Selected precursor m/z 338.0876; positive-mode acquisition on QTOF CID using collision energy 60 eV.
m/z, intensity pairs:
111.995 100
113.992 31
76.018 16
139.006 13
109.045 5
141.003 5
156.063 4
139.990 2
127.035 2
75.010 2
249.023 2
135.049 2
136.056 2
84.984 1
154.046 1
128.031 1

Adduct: [M+H]+
Precursor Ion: C16H15ClF2N3O+
Fragments: 156.063 C8H8F2N+; 139.006 C6H4ClN2+; 111.995 C5H3ClN+; 109.045 C7H6F+; 76.018 C5H2N+
Formula: C16H14ClF2N3O
Groups: amide, aniline nitrogen, benzene ring, pyridine, piperazine, aryl fluoride, aryl chloride
Smiles: O=C(c1cc(Cl)ccn1)N1CCN(c2cccc(F)c2F)CC1
